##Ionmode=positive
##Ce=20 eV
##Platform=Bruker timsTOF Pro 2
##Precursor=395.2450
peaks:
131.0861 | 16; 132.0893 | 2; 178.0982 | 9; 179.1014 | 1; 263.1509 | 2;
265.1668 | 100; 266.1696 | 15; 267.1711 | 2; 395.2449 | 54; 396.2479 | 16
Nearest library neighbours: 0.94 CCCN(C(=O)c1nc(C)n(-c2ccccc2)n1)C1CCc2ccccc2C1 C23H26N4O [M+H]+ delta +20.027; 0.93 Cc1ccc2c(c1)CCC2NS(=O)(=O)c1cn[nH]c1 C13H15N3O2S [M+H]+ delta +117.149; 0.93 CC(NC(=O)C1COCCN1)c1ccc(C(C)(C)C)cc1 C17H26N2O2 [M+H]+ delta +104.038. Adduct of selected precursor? [M+H]+. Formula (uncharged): C23H30N4O2. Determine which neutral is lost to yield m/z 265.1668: C10H10. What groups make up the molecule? amide, tertiary amine, benzene ring, piperidine, morpholine, pyrazole. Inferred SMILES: O=C(c1c[nH]nc1C1CCCN(C2CCCc3ccccc32)C1)N1CCOCC1.
